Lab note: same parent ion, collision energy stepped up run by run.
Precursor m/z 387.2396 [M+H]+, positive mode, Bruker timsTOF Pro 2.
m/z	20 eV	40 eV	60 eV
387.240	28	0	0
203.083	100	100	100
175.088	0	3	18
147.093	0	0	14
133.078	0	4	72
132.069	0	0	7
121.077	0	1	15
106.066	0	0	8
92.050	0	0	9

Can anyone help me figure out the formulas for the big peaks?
203.083 C11H11N2O2+; 175.088 C10H11N2O+; 147.093 C9H11N2+; 133.078 C8H9N2+; 121.077 C7H9N2+
Provide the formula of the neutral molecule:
C21H30N4O3
Canonical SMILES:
C1COCCC1CN1CCN(C(=O)c2ccc3c(c2)NC(=O)CCN3C)CC1
